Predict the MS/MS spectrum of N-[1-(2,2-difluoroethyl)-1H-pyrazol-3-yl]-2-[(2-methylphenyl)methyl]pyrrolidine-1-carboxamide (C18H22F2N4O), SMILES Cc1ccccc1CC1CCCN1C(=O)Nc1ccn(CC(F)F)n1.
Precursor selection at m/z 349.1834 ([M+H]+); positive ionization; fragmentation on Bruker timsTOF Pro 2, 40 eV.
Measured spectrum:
{"msms": {"105.070": [100, "C8H9+"],"131.086": 20,"148.069": [16, "C5H8F2N3+"],"154.042": [8, "C6H5FN3O+"],"159.118": 32,"174.048": [92, "C6H6F2N3O+"],"176.144": 25,"202.123": [13, "C13H16NO+"]}}
